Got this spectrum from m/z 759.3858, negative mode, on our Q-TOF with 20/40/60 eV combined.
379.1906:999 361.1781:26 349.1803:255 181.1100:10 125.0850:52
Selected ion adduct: [2M-H]-. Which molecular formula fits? C20H24N6O2. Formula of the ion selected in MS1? C40H47N12O4-. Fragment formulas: 125.0850 C5H9N4-. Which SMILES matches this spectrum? Cc1nc(CCNC(=O)C2CCOC2c2ccnn2-c2ccccc2C)n[nH]1.
